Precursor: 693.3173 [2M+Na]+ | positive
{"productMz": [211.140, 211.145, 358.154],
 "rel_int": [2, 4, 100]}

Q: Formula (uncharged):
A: C17H22FN3O3
Q: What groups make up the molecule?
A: amide, methoxy, urea, benzene ring, piperidine, aryl fluoride
Q: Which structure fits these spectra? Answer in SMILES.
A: COCCN1C(=O)NC2CN(C(=O)c3cc(C)ccc3F)CCC21
Q: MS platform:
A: Bruker timsTOF Pro 2
Q: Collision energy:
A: 60 eV
Q: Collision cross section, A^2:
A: 255.8
